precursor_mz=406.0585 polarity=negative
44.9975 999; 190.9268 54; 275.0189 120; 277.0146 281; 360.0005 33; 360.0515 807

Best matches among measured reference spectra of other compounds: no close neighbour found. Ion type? [M+HCOO]-. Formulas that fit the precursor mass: C15H12ClF4N3O (-0.6 ppm), C18H11ClF3N3 (+2.6 ppm), C12H22Cl2NO5P (-2.7 ppm), C15H17F2NO3S2 (-4.1 ppm), C13H11F4N5OS (-4.8 ppm); 62 CHNOPSFCl formulas within 5 ppm. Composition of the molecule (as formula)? C15H12ClF4N3O. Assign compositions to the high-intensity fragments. 360.0515 C15H11ClF4N3O-. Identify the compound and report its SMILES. Cn1cc(C(F)(F)F)nc1-c1cc(C(=O)NC2CC2)c(Cl)cc1F. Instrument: Orbitrap ID-X. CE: NCE 15%.
